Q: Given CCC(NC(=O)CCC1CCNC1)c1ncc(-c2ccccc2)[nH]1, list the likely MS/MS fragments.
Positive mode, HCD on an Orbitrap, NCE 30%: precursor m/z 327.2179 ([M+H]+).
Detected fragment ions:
185.1076, 100.0
143.1180, 23.1
126.0913, 21.5
202.1342, 4.8
82.0650, 3.1
327.2188, 2.6
125.1073, 2.4
